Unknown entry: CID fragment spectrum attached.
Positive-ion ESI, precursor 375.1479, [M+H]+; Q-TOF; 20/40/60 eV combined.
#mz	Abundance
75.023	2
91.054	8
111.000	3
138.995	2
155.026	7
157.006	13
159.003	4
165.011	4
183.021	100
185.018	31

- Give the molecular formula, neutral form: C20H23ClN2O3
- SMILES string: CCCC(=O)Nc1cccc(CNCc2cc(Cl)c3c(c2)OCCO3)c1
- Which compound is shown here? N-[3-({[(8-chloro-2,3-dihydro-1,4-benzodioxin-6-yl)methyl]amino}methyl)phenyl]butanamide
